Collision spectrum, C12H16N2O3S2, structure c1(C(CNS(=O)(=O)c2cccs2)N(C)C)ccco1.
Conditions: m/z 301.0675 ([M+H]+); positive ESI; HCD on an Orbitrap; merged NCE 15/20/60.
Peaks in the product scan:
256.0094 (999, C10H10NO3S2+), 163.0210 (886), 109.0520 (754, C6H7NO+), 146.9567 (684, C4H3O2S2+), 46.0651 (575, C2H8N+), 98.9895 (536), 80.0491 (439, C5H6N+), 81.0331 (364, C5H5O+), 301.0673 (328, C12H17N2O3S2+), 108.0442 (198, C6H6NO+), 82.9946 (122, C4H3S+), 91.0538 (79), 55.0175 (72), 81.0569 (61, C5H7N+), 111.0008 (45, C4H3N2S+), 44.9791 (42)
